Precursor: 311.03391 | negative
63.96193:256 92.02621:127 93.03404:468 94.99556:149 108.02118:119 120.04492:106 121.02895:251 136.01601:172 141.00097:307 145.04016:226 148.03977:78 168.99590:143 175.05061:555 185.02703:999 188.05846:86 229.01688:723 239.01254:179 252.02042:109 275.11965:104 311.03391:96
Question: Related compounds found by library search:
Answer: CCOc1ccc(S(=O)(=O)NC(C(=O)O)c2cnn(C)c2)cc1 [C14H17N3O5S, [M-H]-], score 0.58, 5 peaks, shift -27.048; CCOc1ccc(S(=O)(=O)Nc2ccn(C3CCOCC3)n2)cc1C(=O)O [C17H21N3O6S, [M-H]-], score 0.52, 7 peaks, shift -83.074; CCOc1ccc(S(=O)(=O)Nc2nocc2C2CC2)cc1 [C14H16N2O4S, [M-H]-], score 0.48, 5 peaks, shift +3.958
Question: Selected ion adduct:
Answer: [M-H]-
Question: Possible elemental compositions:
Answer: C9H16ClF3O4S (+0.6 ppm), C12H12N2O6S (-1.3 ppm), C8H8F4N6OS (-1.5 ppm), C9H10F2N2O8 (+2.1 ppm); 47 CHNOPSFCl formulas within 5 ppm
Question: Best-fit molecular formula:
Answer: C12H12N2O6S
Question: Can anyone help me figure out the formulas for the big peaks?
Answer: 239.01254 C9H7N2O4S-, 229.01688 C9H9O5S-, 185.02703 C8H9O3S-, 141.00097 C6H5O2S-, 136.01601 C7H4O3-, 121.02895 C7H5O2-, 93.03404 C6H5O-, 63.96193 O2S-
Question: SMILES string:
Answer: CCOc1ccc(S(=O)(=O)Nc2cnoc2)cc1C(=O)O
Question: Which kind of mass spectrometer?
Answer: Orbitrap ID-X
Question: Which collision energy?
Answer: NCE 15/20/60 merged
